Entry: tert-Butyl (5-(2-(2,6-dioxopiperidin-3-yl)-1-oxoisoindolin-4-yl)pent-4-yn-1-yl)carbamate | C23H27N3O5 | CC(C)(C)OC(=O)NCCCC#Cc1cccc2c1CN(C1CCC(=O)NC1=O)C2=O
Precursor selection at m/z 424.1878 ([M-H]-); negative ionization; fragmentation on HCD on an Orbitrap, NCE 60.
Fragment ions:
strong (>30%): 41.9983 [CNO-] 70.0296 [C3H4NO-] 112.0404 [C5H6NO2-]
medium (5-30%): 125.0359 [C5H5N2O2-] 279.1147 [C17H15N2O2-] 324.1357 [C18H18N3O3-]
weak (<5%): 262.0866 [C17H12NO2-]
